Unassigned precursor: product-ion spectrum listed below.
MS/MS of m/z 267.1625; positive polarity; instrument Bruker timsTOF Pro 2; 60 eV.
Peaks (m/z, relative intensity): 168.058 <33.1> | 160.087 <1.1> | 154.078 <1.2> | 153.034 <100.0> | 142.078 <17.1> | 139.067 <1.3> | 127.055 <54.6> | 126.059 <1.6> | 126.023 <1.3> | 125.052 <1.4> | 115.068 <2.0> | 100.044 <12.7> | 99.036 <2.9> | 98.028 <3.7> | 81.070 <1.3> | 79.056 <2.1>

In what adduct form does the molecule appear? [M+H]+. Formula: C13H19FN4O. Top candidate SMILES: N(c1ncnc(CC)c1F)C1CCCCC1C(N)=O. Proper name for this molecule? 2-[(6-ethyl-5-fluoropyrimidin-4-yl)amino]cyclohexane-1-carboxamide.
